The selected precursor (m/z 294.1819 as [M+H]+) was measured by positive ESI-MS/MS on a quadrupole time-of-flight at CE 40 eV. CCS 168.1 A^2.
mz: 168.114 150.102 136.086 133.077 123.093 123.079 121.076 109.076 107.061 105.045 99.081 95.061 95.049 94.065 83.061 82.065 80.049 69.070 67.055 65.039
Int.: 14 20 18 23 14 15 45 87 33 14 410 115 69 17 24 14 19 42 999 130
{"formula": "C15H23N3O3", "groups": "amide; methoxy; morpholine; pyrazole", "smiles": "COCC1(C(=O)N2CCOC(c3cnn(C)c3)C2)CCC1"}
